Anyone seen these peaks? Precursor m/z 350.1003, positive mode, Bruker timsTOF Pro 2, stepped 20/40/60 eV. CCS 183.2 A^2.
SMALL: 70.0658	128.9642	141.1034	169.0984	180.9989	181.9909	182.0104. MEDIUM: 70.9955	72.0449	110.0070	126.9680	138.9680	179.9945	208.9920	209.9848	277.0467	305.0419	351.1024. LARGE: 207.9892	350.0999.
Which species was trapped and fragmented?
[M+H]+
Main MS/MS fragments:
305.0419 C14H13N2O2S2+, 277.0467 C13H13N2OS2+, 207.9892 C9H6NOS2+, 182.0104 C8H8NS2+, 179.9945 C8H6NS2+, 141.1034 C7H13N2O+, 110.0070 C5H4NS+, 72.0449 C3H6NO+
Which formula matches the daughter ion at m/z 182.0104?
C8H8NS2+
From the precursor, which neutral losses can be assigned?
C2H7N (dimethylamine or ethylamine) to 305.0419
Diagnostic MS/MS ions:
70.0658 = pyrrolinium (proline/pyrrolidine immonium)
Best-fit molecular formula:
C16H19N3O2S2
Propose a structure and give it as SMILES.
Cc1nc(-c2cccs2)sc1C(=O)N1CCCC1C(=O)N(C)C
